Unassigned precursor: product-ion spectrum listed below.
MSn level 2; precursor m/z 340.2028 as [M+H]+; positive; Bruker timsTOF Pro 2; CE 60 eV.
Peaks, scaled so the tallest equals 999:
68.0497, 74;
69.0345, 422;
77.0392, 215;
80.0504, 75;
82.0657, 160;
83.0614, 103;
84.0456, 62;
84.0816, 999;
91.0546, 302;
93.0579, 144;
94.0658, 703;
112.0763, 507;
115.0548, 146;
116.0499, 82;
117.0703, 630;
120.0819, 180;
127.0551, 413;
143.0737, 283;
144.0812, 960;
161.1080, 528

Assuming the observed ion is [M+H]+, M is 340.2028 - 1.0073 = 339.1955 Da.
Filtering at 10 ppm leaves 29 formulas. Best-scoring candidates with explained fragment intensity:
C17H26FN3O3 -0.9 ppm, 94%
C20H25N3O2 +2.5 ppm, 100%
C13H22FN9O +7.0 ppm, 100%
Equal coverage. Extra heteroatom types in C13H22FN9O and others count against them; C20H25N3O2 stands (+2.5 ppm, RDBE 10).
Main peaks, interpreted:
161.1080 C10H13N2+, loss of C10H13NO2
117.0703 C9H9+, loss of C11H17N3O2
112.0763 C6H10NO+, loss of C14H16N2O
94.0658 C6H8N+, loss of C14H18N2O2
84.0816 C5H10N+, loss of C15H16N2O2; tetrahydropyridinium (piperidine type)
Structural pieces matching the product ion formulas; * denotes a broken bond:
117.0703 *CCCc1ccccc1
84.0816 *C1CCN(*)CC1
Best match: O=C(C1CC1)N1CCC(c2nc(CCCc3ccccc3)no2)CC1 [C20H25N3O2]
